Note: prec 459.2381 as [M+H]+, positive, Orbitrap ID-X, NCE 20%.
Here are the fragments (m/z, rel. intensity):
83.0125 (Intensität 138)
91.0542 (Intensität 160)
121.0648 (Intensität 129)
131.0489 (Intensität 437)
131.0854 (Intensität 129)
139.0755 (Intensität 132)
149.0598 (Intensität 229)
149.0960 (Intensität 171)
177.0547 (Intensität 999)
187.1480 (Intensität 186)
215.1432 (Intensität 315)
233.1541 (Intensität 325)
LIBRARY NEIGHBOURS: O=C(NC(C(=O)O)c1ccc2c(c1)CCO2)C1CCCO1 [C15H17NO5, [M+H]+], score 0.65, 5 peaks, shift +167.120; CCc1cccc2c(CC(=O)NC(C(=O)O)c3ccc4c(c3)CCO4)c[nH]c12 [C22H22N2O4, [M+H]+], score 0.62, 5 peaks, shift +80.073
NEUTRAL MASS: 458.2305
CANDIDATE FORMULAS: C26H34O7 (+0.8 ppm), C12H28F6N10O2 (+1.6 ppm), C18H32FN8O3P (-2.4 ppm), C24H39FO3S2 (-3.6 ppm); 78 CHNOPSFCl formulas within 5 ppm
FORMULA: C26H34O7
FRAGMENTS: 233.1541 C15H21O2+, 177.0547 C10H9O3+, 131.0489 C9H7O+
SMILES: CC(C)=CCC1OC1(C)C1C(OC)C(OC(=O)C=CC=CC=CC=CC(=O)O)CCC12CO2
NAME: fumagillin
MAIN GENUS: Aspergillus
